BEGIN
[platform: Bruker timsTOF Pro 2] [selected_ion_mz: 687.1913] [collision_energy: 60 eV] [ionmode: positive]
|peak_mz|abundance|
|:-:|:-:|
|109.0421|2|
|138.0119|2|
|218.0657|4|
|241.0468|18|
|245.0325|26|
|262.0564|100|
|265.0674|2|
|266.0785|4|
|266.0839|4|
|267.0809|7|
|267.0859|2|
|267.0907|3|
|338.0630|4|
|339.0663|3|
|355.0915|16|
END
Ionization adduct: [2M+Na]+. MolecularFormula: C16H16N2O6. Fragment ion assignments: 338.0630 C16H13NNaO6+; 266.0785 C14H13NNaO3+. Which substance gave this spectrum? 3-carbamoyl-2-{[5-(phenoxymethyl)furan-2-yl]formamido}propanoic acid. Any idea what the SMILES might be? O=C(N)CC(NC(=O)c1ccc(COc2ccccc2)o1)C(=O)O.
